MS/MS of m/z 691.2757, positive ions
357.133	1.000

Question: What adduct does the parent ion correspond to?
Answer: [2M+Na]+
Question: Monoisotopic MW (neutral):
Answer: 334.1430
Question: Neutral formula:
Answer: C19H18N4O2
Question: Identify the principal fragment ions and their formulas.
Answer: 357.133 C19H18N4NaO2+
Question: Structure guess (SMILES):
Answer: O=C(NC(Cc1ccccc1)C(=O)Nc1ccccc1)c1cc[nH]n1
Question: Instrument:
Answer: Bruker timsTOF Pro 2
Question: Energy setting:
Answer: 40 eV
Question: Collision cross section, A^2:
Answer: 265.1
